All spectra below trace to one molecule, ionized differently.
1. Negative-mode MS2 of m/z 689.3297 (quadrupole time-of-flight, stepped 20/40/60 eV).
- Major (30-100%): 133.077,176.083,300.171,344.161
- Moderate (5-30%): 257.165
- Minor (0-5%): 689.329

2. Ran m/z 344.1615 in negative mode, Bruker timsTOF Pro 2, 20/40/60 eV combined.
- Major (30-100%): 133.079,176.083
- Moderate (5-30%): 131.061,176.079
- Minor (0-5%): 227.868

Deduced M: 345.1685 from 689.3297 as [2M-H]-, 345.1688 from 344.1615 as [M-H]-.
- Elemental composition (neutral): C18H23N3O4
- Fragment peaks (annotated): from the [M-H]- precursor, 176.083 C9H10N3O-; 133.079 C8H9N2-; 131.061 C8H7N2-
- Give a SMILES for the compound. NC(=O)N1CCc2ccc(NC(=O)C3(C(=O)O)CCCCCC3)cc21
